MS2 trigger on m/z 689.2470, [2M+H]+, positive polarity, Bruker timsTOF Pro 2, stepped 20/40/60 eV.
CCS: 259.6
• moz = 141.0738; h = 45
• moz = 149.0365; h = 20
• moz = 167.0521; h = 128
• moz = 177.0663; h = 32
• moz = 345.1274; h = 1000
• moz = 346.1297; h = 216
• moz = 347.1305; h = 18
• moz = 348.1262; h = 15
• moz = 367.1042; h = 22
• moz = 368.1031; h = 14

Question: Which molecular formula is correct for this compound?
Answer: C18H20N2O3S
Question: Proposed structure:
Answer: CCCc1cc(C(=O)Nc2ccc3c(c2)NC(=O)C(C)O3)sc1C
